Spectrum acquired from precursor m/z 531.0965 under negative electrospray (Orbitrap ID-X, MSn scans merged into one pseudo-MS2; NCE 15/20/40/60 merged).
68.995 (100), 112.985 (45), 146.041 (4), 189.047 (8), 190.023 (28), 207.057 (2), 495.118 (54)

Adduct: [M+Cl]-
Formula: C24H16F4N6O2
Groups: amide, nitrile, benzene ring, pyridine, pyrazole, trifluoromethyl, aryl fluoride
Smiles: Cc1c(NC(=O)c2cc(C(N)=O)nc3cc(F)ccc23)c(C(F)(F)F)nn1Cc1ccc(C#N)cc1
